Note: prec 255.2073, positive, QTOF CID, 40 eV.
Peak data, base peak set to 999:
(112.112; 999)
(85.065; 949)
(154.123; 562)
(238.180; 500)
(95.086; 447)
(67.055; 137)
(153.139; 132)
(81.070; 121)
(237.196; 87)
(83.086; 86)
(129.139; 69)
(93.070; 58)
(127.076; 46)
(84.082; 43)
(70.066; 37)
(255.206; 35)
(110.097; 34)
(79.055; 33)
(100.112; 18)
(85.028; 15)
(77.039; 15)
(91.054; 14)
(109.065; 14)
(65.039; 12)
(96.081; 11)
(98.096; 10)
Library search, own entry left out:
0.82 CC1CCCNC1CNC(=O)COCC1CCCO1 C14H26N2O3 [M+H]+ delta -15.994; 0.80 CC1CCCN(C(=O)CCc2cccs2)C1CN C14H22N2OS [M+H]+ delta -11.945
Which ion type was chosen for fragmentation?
[M+H]+
Formula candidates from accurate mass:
C14H26N2O2 (+2.3 ppm), C7H23FN8O (+8.4 ppm)
What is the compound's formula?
C14H26N2O2
Determine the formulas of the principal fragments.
238.180 C14H24NO2+, 154.123 C9H16NO+, 112.112 C7H14N+, 95.086 C7H11+, 85.065 C5H9O+
Connectivity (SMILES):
CC1CCCN(C(=O)CC2CCCCO2)C1CN
